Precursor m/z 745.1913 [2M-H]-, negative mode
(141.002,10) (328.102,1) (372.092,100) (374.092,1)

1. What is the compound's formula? C19H19NO5S
2. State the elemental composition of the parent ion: C38H37N2O10S2-
3. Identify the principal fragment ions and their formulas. 372.092 C19H18NO5S-, 141.002 C6H5O2S-
4. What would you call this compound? 1-{2-[(benzenesulfonyl)methyl]benzoyl}pyrrolidine-3-carboxylic acid
5. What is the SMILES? c1(CS(=O)(=O)c2ccccc2)ccccc1C(=O)N1CCC(C(=O)O)C1
6. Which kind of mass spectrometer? Bruker timsTOF Pro 2
7. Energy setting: 40 eV
8. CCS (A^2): 256.5
